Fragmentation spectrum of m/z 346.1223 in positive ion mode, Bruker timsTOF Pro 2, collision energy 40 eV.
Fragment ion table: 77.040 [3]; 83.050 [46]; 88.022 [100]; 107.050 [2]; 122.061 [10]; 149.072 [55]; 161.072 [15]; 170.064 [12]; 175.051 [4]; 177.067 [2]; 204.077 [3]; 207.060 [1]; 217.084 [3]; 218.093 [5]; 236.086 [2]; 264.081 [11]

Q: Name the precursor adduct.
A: [M+H]+
Q: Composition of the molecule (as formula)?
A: C17H19N3O3S
Q: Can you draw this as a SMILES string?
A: COc1ccc(-c2noc(C3CSCN3C(=O)C3CCC3)n2)cc1
Q: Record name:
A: 5-(3-cyclobutanecarbonyl-1,3-thiazolidin-4-yl)-3-(4-methoxyphenyl)-1,2,4-oxadiazole
